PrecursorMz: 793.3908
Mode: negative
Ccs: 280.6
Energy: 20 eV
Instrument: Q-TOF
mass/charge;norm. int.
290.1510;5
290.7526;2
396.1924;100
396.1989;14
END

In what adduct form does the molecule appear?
[2M-H]-
Neutral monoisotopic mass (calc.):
397.2002
MolecularFormula:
C22H27N3O4
Can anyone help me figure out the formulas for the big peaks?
396.1924 C22H26N3O4-, 290.1510 C15H20N3O3-
Ring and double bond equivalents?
11
Structure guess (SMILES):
CC1Cc2c(C(=O)N3Cc4ccccc4OC4(CCOCC4)C3)n[nH]c2C(C)O1
